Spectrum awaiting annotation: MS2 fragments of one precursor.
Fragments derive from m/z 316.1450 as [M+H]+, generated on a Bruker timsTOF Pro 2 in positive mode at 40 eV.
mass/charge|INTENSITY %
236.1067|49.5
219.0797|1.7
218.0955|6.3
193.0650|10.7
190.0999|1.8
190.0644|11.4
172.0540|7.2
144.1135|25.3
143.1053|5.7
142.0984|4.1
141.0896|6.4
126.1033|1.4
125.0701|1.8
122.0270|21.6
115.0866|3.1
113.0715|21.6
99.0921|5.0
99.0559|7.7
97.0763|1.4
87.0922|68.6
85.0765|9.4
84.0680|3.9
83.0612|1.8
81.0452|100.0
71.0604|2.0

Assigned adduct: [M+H]+. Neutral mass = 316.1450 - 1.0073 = 315.1377 Da.
Mass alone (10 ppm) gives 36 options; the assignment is C12H21N5O3S, error +3.8 ppm, RDBE 5.
Annotated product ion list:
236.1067 C8H18N3O3S+, loss of C4H4N2
144.1135 C6H14N3O+, loss of C6H8N2O2S
113.0715 C5H9N2O+, loss of C7H13N3O2S
87.0922 C4H11N2+, loss of C8H11N3O3S
81.0452 C4H5N2+, loss of C8H17N3O3S
Hence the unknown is O=C(CNS(=O)(=O)CC)N1CCN(Cc2cn[nH]c2)CC1, corresponding to C12H21N5O3S.
